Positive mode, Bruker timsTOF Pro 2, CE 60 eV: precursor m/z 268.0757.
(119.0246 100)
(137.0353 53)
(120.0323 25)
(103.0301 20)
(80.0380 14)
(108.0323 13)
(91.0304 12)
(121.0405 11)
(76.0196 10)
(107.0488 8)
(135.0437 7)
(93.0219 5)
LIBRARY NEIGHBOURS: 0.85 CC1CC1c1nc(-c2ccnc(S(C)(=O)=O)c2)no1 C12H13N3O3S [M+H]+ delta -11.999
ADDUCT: [M+H]+
FORMULA: C11H13N3O3S
FRAGMENTS: 91.0304 C5H3N2+, 80.0380 C4H4N2+, 76.0196 C5H2N+
SMILES: CCCc1nc(-c2ccnc(S(C)(=O)=O)c2)no1
